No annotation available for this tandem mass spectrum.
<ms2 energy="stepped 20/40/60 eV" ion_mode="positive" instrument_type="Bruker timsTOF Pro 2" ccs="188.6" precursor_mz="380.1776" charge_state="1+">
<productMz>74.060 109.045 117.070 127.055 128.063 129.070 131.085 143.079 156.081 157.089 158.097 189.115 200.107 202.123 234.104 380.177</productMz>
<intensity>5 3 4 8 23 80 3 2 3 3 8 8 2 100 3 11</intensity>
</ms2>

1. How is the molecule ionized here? [M+H]+
2. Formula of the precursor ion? C22H23FN3O2+
3. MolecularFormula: C22H22FN3O2
4. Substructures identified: tertiary amine, benzene ring, morpholine, aryl fluoride
5. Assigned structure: O1CCN(Cc2nc(Cc3cccc(F)c3)no2)CC12CCc1ccccc12
